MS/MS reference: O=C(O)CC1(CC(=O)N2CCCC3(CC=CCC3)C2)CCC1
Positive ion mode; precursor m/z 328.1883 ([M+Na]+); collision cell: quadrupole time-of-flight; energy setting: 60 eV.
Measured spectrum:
dominant: 77.0399 [C6H5+]; 162.1017
intermediate: 179.0647; 189.9872
